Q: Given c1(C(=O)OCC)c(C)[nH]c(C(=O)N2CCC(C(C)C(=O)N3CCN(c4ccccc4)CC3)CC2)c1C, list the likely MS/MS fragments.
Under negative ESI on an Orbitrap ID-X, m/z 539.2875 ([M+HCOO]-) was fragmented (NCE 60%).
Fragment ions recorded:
- +++ (above 30% of base peak): 161.108 [C10H13N2-]	163.087 [C9H11N2O-]	235.108 [C12H15N2O3-]	331.165 [C18H23N2O4-]	493.282 [C28H37N4O4-]
- ++ (5-30%): 92.050 [C6H6N-]	118.066 [C8H8N-]	137.071 [C7H9N2O-]	138.092 [C8H12NO-]	166.087 [C9H12NO2-]	181.134 [C10H17N2O-]	209.092 [C10H13N2O3-]	231.149 [C14H19N2O-]	259.144 [C15H19N2O2-]	275.139 [C15H19N2O3-]	421.260 [C25H33N4O2-]
- + (below 5%): 94.066 [C6H8N-]	273.123 [C15H17N2O3-]	302.186 [C17H24N3O2-]	374.208 [C20H28N3O4-]
